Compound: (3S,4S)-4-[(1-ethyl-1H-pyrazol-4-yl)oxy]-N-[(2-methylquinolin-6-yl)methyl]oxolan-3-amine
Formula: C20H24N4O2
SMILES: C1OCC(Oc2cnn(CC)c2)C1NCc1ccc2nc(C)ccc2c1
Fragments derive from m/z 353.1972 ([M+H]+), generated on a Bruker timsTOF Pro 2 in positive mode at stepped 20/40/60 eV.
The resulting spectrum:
113.0714 8
143.0734 30
144.0805 16
156.0809 25
157.0883 19
158.0963 10
170.0922 4
171.0925 81
182.0968 13
184.1120 4
241.1336 5
353.1976 100
